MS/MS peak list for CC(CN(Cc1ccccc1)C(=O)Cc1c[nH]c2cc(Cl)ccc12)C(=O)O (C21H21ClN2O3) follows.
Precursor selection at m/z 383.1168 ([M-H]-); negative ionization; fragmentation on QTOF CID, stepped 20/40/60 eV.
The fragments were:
[73.030,3] (C3H5O2-)
[77.040,2] (C6H5-)
[162.012,32] (C9H5ClN-)
[164.028,4] (C9H7ClN-)
[190.007,83] (C10H5ClNO-)
[192.104,100] (C11H14NO2-)
[297.081,32] (C17H14ClN2O-)
[383.118,25] (C21H20ClN2O3-)
Collision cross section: 192.8
